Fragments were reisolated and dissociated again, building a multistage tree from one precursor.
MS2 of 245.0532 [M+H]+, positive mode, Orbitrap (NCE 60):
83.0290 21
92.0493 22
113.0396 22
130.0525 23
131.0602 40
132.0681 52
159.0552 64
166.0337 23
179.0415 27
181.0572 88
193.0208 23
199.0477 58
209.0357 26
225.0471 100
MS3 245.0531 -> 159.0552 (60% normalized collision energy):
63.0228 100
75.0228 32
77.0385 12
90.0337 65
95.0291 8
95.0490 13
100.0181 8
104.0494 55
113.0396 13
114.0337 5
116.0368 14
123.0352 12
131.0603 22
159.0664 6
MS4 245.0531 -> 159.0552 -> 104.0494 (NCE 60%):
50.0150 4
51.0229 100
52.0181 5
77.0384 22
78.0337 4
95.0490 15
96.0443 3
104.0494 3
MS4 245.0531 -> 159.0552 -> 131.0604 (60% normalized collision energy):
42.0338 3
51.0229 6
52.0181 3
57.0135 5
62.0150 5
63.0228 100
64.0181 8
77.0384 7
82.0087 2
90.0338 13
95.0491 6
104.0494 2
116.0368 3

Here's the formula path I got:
C10H8F3N2O2+ -(CHF3O)-> C9H7N2O+ -(C2HNO)-> C7H6N+
C10H8F3N2O2+ -(CHF3O)-> C9H7N2O+ -(CO)-> C8H7N2+
Question: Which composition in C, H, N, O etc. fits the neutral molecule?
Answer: C10H7F3N2O2
Question: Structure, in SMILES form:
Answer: Cn1c(C(F)(F)F)nc2cc(C(=O)O)ccc21
